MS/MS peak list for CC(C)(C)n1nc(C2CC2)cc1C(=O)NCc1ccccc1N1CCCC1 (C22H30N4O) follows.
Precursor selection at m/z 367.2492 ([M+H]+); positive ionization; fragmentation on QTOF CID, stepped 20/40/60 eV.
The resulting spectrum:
strong (>30%): 160.113 [C11H14N+]
medium (5-30%): 367.249 [C22H31N4O+] 135.056 [C7H7N2O+] 118.066 [C8H8N+] 148.113 [C10H14N+] 91.054 [C7H7+] 164.082 [C8H10N3O+]
weak (<5%): 158.097 [C11H12N+] 191.118 [C11H15N2O+] 117.058 [C8H7N+]
Collision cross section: 198.4
